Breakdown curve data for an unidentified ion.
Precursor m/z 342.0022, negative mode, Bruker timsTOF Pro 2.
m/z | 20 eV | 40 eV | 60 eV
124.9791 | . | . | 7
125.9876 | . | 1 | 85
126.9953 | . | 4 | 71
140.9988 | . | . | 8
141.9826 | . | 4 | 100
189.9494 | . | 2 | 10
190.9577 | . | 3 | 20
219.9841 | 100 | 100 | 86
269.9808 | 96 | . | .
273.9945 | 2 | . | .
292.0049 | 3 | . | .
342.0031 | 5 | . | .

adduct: [M-H]-
fragments: 269.9808 C8H7ClF2NO3S-, 219.9841 C7H7ClNO3S-, 190.9577 C6H4ClO3S-, 189.9494 C6H3ClO3S-, 126.9953 C6H4ClO-
formula: C11H12ClF2NO5S
smiles: CN(CCC(=O)O)S(=O)(=O)c1cc(Cl)ccc1OC(F)F
name: 3-[N-methyl-5-chloro-2-(difluoromethoxy)benzenesulfonamido]propanoic acid
